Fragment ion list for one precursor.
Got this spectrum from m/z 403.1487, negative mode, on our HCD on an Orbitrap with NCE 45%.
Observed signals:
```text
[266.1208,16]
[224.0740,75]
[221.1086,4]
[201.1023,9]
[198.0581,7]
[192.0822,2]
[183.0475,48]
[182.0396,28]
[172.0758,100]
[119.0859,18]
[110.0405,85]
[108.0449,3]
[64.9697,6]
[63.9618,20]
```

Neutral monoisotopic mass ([M-H]-): 403.1487 + 1.0073 = 404.1560 Da
formula_candidates=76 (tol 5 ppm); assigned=C21H25FN2O3S; error=-2.5 ppm; rdbe=10
Fragment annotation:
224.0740 C11H14NO2S-, loss of C10H10FNO
183.0475 C9H11O2S-, loss of C12H13FN2O
172.0758 C11H10NO-, loss of C10H14FNO2S
110.0405 C6H5FN-, loss of C15H19NO3S
63.9618 O2S-, loss of C21H24FN2O
The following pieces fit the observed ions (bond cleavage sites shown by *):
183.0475 *S(=O)(=O)c1c(C)cc(C)cc1C
110.0405 *Nc1ccccc1F
Candidate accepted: c1c(C)cc(C)c(S(=O)(=O)N2CCCC(C(=O)Nc3ccccc3F)C2)c1C, C21H25FN2O3S.
